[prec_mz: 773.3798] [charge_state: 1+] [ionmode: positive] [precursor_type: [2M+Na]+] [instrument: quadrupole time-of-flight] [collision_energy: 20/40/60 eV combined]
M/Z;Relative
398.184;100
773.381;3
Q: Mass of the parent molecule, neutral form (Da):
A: 375.1947
Q: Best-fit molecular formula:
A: C23H25N3O2
Q: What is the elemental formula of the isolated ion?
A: C46H50N6NaO4+
